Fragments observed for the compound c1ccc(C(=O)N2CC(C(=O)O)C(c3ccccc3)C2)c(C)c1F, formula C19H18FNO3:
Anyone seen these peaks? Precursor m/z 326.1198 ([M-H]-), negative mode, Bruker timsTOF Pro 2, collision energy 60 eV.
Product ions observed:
DOMINANT (above 30% of base peak): 117.070, 115.056 | INTERMEDIATE (5-30%): 109.047
